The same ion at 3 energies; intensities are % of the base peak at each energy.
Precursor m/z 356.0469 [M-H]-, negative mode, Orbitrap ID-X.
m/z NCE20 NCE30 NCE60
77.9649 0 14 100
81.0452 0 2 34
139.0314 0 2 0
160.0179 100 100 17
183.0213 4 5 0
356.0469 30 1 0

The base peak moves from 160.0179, C4H6N3O2S-, at the lowest energy to 77.9649, NO2S-, at the highest.
FRAGMENTS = 160.0179 C4H6N3O2S-, 81.0452 C4H5N2-, 77.9649 NO2S-
FORMULA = C14H16ClN3O4S
SMILES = Cn1cc(S(=O)(=O)NCC(Cc2cccc(Cl)c2)C(=O)O)cn1
